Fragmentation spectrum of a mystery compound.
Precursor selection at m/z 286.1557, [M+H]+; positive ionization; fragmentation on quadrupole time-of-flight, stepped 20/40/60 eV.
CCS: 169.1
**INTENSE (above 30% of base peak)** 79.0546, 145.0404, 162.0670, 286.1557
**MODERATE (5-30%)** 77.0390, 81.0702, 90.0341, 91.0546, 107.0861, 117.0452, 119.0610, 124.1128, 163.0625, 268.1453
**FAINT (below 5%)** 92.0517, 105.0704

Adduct [M+H]+ -> M = 286.1557 - 1.0073 = 285.1484 Da
We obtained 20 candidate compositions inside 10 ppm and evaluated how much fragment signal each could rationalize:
C9H19N9S 0.0 ppm, 50%
C16H19N3O2 +2.4 ppm, 97%
C11H20ClN7 +5.4 ppm, 90%
C9H16FN9O +7.9 ppm, 83%
The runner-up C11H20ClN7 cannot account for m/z 268.1453, which C16H19N3O2 explains as C16H18N3O+.
On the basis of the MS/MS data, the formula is C16H19N3O2 (+2.4 ppm; 9 rings and double bonds).
Fragments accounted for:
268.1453 C16H18N3O+, loss of water (H2O)
162.0670 C8H8N3O+, loss of C8H12O
145.0404 C8H5N2O+, loss of C8H15NO
124.1128 C8H14N+, loss of C8H6N2O2
119.0610 C7H7N2+, loss of C9H13NO2
107.0861 C8H11+, loss of C8H9N3O2
79.0546 C6H7+, loss of C10H13N3O2
Putative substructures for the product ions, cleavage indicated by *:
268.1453 *CC1C2CCC(C2)C1NC(=O)c1nc2ccccc2[nH]1
162.0670 *NC(=O)c1nc2ccccc2[nH]1
145.0404 *C(=O)c1nc2ccccc2[nH]1
124.1128 *CC1C2CCC(C2)C1N*
These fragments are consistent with N-[3-(hydroxymethyl)bicyclo[2.2.1]heptan-2-yl]-1H-1,3-benzodiazole-2-carboxamide, C16H19N3O2 (O=C(NC1C2CCC(C2)C1CO)c1nc2ccccc2[nH]1).
